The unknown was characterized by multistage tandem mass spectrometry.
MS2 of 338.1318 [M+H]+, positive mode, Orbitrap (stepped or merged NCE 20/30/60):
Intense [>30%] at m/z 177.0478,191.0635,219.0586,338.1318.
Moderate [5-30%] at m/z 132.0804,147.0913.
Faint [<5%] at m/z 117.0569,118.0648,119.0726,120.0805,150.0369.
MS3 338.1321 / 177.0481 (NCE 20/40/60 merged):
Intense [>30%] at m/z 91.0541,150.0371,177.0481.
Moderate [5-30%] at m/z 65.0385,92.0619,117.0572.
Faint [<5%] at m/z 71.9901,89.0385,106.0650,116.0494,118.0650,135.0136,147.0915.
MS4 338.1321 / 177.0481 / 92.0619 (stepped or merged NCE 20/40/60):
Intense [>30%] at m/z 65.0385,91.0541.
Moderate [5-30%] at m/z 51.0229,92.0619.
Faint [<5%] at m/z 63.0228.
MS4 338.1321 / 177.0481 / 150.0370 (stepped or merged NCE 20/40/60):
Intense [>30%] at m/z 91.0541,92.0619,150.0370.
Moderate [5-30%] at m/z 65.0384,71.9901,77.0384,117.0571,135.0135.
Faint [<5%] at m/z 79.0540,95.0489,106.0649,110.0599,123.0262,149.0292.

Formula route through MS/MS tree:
C19H20N3OS+, minus C10H11NO gives C9H9N2S+, minus C2HN2S gives C7H8+
C19H20N3OS+, minus C10H11NO gives C9H9N2S+, minus CHN gives C8H8NS+
MolecularFormula: C19H19N3OS. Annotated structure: Cc1cc2nc(SCC(=O)N3CCc4ccccc43)[nH]c2cc1C.
